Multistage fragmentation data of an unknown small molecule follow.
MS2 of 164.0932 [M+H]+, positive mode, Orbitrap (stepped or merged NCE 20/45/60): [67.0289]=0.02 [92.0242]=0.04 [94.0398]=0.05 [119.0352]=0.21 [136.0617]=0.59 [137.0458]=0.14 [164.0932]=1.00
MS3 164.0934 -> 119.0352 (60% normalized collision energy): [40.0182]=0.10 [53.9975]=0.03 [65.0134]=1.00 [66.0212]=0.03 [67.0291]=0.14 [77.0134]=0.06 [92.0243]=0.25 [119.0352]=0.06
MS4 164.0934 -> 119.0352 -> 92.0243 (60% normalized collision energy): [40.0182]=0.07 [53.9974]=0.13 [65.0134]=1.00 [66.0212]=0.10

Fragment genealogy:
C7H10N5+ -(C2H7N)-> C5H3N4+ -(CHN)-> C4H2N3+
Formula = C7H9N5
Name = 9-Ethyladenine
Smiles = CCn1cnc2c(N)ncnc21
